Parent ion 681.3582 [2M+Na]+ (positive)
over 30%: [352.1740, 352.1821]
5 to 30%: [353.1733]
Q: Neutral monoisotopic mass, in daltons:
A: 329.1852
Q: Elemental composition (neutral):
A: C17H23N5O2
Q: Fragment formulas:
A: 352.1740 C17H23N5NaO2+
Q: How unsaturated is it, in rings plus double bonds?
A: 9
Q: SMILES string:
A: CC(=O)NCc1cc(OC2CCN(CCn3cccn3)C2)ccn1
Q: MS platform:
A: Bruker timsTOF Pro 2
Q: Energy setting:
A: 40 eV
